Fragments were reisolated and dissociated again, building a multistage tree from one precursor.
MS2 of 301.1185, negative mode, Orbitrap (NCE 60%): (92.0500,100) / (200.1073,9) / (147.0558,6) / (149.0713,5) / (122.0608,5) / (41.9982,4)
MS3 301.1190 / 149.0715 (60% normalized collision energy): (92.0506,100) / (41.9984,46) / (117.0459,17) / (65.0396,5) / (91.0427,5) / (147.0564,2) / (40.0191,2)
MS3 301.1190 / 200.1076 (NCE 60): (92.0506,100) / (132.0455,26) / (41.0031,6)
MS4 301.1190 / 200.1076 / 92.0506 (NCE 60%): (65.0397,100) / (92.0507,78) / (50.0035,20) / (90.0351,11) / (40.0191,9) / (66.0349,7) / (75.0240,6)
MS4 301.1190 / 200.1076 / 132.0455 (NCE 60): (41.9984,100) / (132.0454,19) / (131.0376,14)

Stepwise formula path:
C16H17N2O4-, minus C8H8O3 gives C8H9N2O-
C16H17N2O4-, minus C3H3NO3 gives C13H14NO-, minus C7H8O gives C6H6N-
C16H17N2O4-, minus C3H3NO3 gives C13H14NO-, minus C5H8 gives C8H6NO-
State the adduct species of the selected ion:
[M-H]-
What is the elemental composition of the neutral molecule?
C16H18N2O4
Write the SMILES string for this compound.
C(C(=O)Nc1ccc(C(=O)NCC(=O)O)cc1)C1C=CCC1
